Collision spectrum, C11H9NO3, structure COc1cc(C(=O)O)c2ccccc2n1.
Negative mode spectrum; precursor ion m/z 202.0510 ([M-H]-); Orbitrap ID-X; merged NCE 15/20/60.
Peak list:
# mass	RA	label
144.045	100	C9H6NO-
202.050	11	C11H8NO3-
143.037	8	C9H5NO-
158.060	5	C10H8NO-
